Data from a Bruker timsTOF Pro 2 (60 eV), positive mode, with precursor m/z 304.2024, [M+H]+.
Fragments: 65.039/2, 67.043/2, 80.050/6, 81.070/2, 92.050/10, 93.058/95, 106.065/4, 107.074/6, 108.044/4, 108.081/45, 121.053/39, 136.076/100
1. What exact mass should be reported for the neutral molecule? 303.1947
2. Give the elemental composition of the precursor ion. C17H26N3O2+
3. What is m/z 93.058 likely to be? C6H7N+
4. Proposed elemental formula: C17H25N3O2
5. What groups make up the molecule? amide, lactam, piperidine
6. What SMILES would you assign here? CCc1c(C(=O)N2CCC(N3CCCC3=O)CC2)ccn1C
7. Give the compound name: 1-[1-(2-ethyl-1-methyl-1H-pyrrole-3-carbonyl)piperidin-4-yl]pyrrolidin-2-one
